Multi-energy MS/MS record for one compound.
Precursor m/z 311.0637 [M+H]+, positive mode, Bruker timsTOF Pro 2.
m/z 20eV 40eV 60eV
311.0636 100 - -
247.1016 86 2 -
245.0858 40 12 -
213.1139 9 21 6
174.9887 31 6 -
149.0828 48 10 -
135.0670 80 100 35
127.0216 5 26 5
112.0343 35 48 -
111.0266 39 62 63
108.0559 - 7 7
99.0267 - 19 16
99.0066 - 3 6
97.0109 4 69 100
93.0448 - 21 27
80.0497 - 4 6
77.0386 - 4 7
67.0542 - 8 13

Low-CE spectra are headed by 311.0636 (C12H15N4O2S2+); high-CE spectra are headed by 97.0109 (C5H5S+).
1. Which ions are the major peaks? 174.9887 C6H7O2S2+, 135.0670 C6H7N4+, 112.0343 C6H8S+, 111.0266 C6H7S+, 99.0267 C5H7S+, 97.0109 C5H5S+, 93.0448 C5H5N2+
2. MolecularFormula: C12H14N4O2S2
3. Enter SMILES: Cn1nc(NS(=O)(=O)c2cc(C)c(C)s2)c(C#N)c1C
